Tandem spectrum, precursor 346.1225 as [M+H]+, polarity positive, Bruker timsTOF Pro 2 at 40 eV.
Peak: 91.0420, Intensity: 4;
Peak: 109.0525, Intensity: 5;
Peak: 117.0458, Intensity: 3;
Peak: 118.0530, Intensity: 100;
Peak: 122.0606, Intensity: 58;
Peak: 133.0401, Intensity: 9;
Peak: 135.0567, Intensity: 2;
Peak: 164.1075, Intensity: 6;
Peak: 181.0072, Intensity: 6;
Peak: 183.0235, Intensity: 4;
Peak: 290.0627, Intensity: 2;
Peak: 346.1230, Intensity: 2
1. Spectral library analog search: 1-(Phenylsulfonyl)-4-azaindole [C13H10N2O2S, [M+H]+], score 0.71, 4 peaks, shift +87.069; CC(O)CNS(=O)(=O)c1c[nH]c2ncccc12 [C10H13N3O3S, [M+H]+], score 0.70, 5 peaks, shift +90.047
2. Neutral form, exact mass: 345.1147
3. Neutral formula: C17H19N3O3S
4. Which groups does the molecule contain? phenol; aniline nitrogen; sulfonamide; benzene ring; pyridine
5. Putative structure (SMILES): CC(C)CN(c1cccc(O)c1)S(=O)(=O)c1c[nH]c2ncccc12
